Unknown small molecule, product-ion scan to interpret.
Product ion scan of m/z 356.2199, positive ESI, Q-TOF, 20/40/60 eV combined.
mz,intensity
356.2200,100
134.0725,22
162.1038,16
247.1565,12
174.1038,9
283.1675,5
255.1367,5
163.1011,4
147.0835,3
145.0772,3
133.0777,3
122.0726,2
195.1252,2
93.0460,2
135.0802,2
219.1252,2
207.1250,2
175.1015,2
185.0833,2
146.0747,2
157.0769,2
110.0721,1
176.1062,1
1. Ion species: [M+H]+
2. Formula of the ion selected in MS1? C18H26N7O+
3. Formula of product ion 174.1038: C10H12N3+
4. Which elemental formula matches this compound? C18H25N7O
5. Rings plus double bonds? 10
6. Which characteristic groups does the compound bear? amide; aniline nitrogen; pyrrolidine; pyrimidine
7. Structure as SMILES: Cc1cnc(NC2CCN(c3nc(C(=O)N(C)C)nc(C)c3C)C2)nc1
